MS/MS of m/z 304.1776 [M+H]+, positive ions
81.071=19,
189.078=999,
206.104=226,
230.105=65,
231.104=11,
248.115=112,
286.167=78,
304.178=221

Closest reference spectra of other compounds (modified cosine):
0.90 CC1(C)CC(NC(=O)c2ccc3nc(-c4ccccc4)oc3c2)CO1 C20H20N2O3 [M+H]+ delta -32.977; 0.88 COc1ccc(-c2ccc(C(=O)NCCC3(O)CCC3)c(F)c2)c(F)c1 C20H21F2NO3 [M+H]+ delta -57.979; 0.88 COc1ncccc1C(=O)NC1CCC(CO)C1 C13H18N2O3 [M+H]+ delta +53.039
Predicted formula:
C15H21N5O2
Annotated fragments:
248.115 C11H14N5O2+, 206.104 C9H12N5O+, 189.078 C9H9N4O+
Substructures:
amide; pyrazole
Translate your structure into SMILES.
CCn1cc(-c2n[nH]cc2C(=O)NC2COC(C)(C)C2)cn1
Which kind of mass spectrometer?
Bruker timsTOF Pro 2
Energy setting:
20 eV
